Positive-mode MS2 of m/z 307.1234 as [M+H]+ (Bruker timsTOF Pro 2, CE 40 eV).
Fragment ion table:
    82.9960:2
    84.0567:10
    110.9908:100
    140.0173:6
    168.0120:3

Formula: C14H18N4O2S
Smiles: CC(C)(C)n1cc(NC(=O)CNC(=O)c2ccsc2)cn1
